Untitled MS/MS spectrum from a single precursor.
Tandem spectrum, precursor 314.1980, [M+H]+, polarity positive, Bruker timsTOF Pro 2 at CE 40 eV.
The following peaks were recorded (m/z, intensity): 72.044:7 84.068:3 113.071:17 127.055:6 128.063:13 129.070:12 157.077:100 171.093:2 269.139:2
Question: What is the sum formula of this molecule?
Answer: C17H23N5O
Question: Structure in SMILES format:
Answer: CN(C)C(=O)N1CCN(Cc2cc(-c3ccccc3)[nH]n2)CC1
